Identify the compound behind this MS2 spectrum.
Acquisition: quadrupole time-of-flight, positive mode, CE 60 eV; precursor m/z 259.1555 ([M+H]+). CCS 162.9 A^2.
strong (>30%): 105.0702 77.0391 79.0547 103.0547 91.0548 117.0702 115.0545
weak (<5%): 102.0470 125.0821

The [M+H]+ assignment implies a neutral mass of 259.1555 - 1.0073 = 258.1482 Da.
How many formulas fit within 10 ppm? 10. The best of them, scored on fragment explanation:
C6H20ClFN8 -0.5 ppm, 33%
C14H18N4O +0.6 ppm, 100%
C11H19FN4O2 -3.8 ppm, 67%
C12H23N2O2P -5.8 ppm, 67%
C7H15FN10 +6.6 ppm, 100%
C7H15FN10 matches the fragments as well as C14H18N4O; still, the formula is C14H18N4O (+0.6 ppm, RDBE 8).
Interpreting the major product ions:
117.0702 C9H9+, loss of C5H10N4O
115.0545 C9H7+, loss of C5H12N4O
105.0702 C8H9+, loss of C6H10N4O
103.0547 C8H7+, loss of C6H12N4O
91.0548 C7H7+, loss of C7H12N4O; benzyl/tropylium
79.0547 C6H7+, loss of C8H12N4O
77.0391 C6H5+, loss of C8H14N4O; phenyl
Rough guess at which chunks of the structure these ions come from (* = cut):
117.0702 *CCc1ccc(C*)cc1
115.0545 *CCc1ccc(C*)cc1
79.0547 *c1ccc(*)cc1
77.0391 *c1ccc(*)cc1
Match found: C14H18N4O / Cc1nnc(NCc2ccc(CCO)cc2)nc1C
